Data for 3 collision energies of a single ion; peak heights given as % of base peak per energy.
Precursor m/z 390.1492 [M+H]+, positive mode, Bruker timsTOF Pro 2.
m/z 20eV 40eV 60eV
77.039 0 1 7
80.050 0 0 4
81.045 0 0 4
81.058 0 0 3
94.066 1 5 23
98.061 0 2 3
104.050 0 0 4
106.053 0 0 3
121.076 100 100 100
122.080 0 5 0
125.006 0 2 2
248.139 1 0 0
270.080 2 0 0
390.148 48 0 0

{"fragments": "121.076 C7H9N2+; 94.066 C6H8N+", "formula": "C19H23N3O4S", "smiles": "C1CC(C(=O)NC2CCCc3cn[nH]c32)(S(=O)(=O)c2ccccc2)CCO1"}
